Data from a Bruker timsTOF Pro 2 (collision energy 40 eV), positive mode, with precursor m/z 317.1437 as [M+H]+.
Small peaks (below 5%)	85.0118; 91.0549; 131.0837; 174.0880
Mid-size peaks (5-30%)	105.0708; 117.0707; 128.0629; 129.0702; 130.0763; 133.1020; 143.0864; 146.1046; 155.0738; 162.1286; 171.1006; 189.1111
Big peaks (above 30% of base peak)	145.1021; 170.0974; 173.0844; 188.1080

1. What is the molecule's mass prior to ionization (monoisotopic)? 316.1358
2. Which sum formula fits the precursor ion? C16H21N4OS+
3. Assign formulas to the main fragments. 188.1080 C12H14NO+; 173.0844 C6H13N4S+; 170.0974 C12H12N+; 145.1021 C11H13+; 133.1020 C10H13+
4. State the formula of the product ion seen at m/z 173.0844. C6H13N4S+
5. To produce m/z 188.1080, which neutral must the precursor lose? C4H7N3S
6. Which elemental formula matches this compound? C16H20N4OS
7. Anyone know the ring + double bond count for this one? 9
8. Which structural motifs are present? urea; benzene ring
9. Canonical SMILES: CC(NC(=O)N1CCc2c(C)cc(C)cc2C1)c1csnn1
